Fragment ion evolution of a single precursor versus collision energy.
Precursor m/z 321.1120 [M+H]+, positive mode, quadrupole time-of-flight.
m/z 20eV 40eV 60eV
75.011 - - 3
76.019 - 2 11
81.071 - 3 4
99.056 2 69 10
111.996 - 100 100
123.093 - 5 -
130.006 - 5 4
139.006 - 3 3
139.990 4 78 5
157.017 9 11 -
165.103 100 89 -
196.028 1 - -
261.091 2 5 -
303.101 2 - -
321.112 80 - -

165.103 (C9H13N2O+) rules the low-energy spectrum, and 111.996 (C5H3ClN+) rules the high-energy one.
{"formula": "C15H17ClN4O2", "smiles": "Cc1nnc(CC2CCC(NC(=O)c3ncccc3Cl)C2)o1"}
